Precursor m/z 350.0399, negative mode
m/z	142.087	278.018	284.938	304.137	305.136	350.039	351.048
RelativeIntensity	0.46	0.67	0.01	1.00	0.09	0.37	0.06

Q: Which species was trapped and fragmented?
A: [M-H]-
Q: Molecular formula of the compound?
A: C16H18BrNO3
Q: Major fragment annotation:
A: 278.018 C13H13BrNO-, 142.087 C7H12NO2-
Q: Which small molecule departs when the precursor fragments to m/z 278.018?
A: C3H4O2
Q: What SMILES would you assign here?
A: O=C(O)CCN(Cc1cccc(Br)c1)C(=O)C1CC12CC2
Q: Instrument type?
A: Bruker timsTOF Pro 2
Q: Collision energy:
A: 20 eV
Q: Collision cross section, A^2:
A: 187.5
